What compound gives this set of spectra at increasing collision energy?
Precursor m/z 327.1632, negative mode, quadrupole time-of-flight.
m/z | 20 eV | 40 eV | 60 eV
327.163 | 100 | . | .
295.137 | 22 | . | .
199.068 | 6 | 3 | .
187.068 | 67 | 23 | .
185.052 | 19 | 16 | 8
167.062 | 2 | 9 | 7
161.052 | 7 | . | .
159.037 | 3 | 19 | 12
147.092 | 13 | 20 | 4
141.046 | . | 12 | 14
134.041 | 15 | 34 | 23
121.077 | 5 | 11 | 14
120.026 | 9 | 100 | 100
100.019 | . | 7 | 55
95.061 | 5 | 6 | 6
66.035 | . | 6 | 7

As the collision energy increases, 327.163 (C18H20FN4O-) gives way to 120.026 (C7H3FN-) as the dominant ion.
adduct	[M-H]-
fragments	295.137 C17H16FN4-; 187.068 C11H8FN2-; 185.052 C11H6FN2-; 159.037 C9H4FN2-; 147.092 C9H11N2-; 141.046 C9H5N2-; 134.041 C8H5FN-; 121.077 C7H9N2-
formula	C18H21FN4O
smiles	COC1CC(c2nc(C)c(C)[nH]2)N(Cc2ccc(C#N)c(F)c2)C1
